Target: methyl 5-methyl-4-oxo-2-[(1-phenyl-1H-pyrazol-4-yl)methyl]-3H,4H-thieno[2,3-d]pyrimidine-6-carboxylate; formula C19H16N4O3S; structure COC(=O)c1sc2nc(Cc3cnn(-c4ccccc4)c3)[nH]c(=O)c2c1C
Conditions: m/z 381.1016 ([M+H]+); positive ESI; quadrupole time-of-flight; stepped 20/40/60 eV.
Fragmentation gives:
157.0768 Th / 10 <C10H9N2+>
195.0231 Th / 6
198.0229 Th / 3
210.0229 Th / 45
237.0338 Th / 15
288.0445 Th / 5 <C13H10N3O3S+>
364.0758 Th / 5 <C19H14N3O3S+>
381.1027 Th / 100 <C19H17N4O3S+>
Ion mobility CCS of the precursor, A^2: 196.0
